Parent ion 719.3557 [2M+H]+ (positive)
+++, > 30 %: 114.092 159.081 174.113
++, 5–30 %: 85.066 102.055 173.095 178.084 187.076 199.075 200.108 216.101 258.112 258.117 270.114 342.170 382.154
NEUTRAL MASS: 359.1733
FORMULA: C20H25NO5
PRECURSOR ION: C40H51N2O10+
SMILES: Cc1cc2occ(CC(=O)N(CCC(=O)O)C3CCOCC3)c2cc1C
NAME: 3-[2-(5,6-dimethyl-1-benzofuran-3-yl)-N-(oxan-4-yl)acetamido]propanoic acid
INSTRUMENT: Bruker timsTOF Pro 2
COLLISION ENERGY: 60 eV
CCS: 260.3
